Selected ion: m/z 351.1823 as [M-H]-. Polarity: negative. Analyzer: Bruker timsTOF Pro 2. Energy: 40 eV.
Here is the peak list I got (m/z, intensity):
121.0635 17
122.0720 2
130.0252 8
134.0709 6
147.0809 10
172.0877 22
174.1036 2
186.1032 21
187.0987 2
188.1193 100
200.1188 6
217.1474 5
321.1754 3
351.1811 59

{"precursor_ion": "C20H23N4O2-", "formula": "C20H24N4O2", "rdbe": "11", "smiles": "O=C(c1ccc(CO)cc1)N1CC(c2nc(C3CC3)n[nH]2)C(C2CC2)C1"}
